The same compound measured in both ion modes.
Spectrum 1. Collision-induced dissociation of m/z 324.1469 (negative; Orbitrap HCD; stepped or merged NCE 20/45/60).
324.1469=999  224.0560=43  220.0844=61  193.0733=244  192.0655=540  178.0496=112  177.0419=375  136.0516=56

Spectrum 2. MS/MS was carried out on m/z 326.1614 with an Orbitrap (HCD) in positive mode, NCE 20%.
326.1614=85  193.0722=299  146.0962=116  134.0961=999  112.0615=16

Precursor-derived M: 325.1542 from 324.1469 as [M-H]-, 325.1541 from 326.1614 as [M+H]+.
FORMULA	C17H19N5O2
FRAGMENTS	from the [M+H]+ precursor, 193.0722 C8H9N4O2+, 146.0962 C10H12N+, 134.0961 C9H12N+
SMILES	Cn1c(=O)c2[nH]c(CN3CCc4ccccc4C3)nc2n(C)c1=O
NAME	8-(3,4-dihydroisoquinolin-2(1H)-ylmethyl)-1,3-dimethyl-3,9-dihydro-1H-purine-2,6-dione
